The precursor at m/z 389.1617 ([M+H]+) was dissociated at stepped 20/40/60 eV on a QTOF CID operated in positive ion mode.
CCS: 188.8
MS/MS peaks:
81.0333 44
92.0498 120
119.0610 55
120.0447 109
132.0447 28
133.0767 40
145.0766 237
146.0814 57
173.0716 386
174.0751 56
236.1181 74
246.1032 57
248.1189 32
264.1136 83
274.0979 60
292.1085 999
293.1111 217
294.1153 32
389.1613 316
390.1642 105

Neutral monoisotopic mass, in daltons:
388.1535
Elemental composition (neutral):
C22H20N4O3
Q: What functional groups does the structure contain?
amide; aniline nitrogen; benzene ring; pyridine; furan; pyrimidine
2D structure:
Cc1cccn2c(=O)cc(CNc3ccccc3C(=O)NCc3ccco3)nc12
Name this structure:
N-[(furan-2-yl)methyl]-2-[({9-methyl-4-oxo-4H-pyrido[1,2-a]pyrimidin-2-yl}methyl)amino]benzamide
